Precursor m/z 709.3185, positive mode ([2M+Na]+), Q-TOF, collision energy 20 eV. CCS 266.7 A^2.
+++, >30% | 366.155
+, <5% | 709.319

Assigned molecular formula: C17H21N5O3.
